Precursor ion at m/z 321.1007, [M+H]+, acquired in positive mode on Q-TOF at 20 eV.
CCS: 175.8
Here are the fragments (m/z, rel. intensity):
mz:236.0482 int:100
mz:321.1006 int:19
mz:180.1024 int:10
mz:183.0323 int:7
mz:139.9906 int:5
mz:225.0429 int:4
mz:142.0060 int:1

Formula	C16H17ClN2O3
Smiles	CCc1ccc(C2COCCN2C(=O)c2cncc(Cl)c2)o1
